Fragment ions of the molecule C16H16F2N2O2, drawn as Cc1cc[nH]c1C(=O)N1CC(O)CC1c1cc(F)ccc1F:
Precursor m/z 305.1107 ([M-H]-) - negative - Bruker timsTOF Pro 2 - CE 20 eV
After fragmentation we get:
strong (>30%): 126.033 228.084 [C11H12F2NO2-] 241.078 [C14H10FN2O-] 265.097 [C16H13N2O2-] 285.104 [C16H14FN2O2-]
medium (5-30%): 257.107 [C15H14FN2O-] 267.095
weak (<5%): 282.062
Ion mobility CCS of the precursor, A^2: 173.2
